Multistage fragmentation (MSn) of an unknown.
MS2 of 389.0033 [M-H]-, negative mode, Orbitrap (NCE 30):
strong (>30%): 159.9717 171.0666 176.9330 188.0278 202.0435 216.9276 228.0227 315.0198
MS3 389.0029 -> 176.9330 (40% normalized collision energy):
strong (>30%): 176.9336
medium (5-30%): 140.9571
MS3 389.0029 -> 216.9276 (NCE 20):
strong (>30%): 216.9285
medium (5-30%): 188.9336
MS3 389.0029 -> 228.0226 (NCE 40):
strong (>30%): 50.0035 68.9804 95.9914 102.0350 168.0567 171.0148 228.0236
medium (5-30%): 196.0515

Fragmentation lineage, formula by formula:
C17H11Cl2N4OS- -(C9H8N4)-> C8H3Cl2OS-
{"formula": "C17H12Cl2N4OS", "smiles": "O=C(CSc1ccc(-c2cccnc2)nn1)Nc1cc(Cl)ccc1Cl"}
